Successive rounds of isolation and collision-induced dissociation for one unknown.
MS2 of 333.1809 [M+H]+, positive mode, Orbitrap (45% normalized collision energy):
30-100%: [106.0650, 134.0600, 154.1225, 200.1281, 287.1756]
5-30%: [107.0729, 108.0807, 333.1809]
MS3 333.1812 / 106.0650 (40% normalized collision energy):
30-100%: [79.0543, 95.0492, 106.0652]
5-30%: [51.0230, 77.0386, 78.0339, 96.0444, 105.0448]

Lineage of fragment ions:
C18H25N2O4+, minus C11H17NO4 gives C7H8N+
Q: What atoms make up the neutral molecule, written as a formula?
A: C18H24N2O4
Q: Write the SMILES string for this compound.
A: Cc1ccncc1CC(=O)N1CCC(C2CCC(C(=O)O)O2)CC1
